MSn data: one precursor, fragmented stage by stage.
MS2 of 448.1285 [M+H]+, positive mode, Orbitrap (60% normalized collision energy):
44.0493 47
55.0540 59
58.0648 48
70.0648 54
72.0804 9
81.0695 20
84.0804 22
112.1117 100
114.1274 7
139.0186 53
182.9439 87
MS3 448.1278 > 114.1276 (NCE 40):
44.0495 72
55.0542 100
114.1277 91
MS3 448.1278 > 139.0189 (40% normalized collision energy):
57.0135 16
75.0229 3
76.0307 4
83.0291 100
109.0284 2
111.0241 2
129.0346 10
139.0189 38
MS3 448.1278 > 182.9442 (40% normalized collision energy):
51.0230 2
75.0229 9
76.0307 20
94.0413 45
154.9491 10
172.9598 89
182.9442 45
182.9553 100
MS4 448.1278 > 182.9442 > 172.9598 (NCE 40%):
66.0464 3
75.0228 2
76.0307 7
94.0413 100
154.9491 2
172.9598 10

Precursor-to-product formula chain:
C23H28BrFNO2+ -(C16H12BrFO2)-> C7H16N+
C23H28BrFNO2+ -(C16H24BrN)-> C7H4FO2+
C23H28BrFNO2+ -(C16H24FNO)-> C7H4BrO+
1. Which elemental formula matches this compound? C23H27BrFNO2
2. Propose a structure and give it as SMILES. C=CCN(C)CCCCCCOc1ccc(C(=O)c2ccc(Br)cc2)c(F)c1
3. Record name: Ro 48-8071
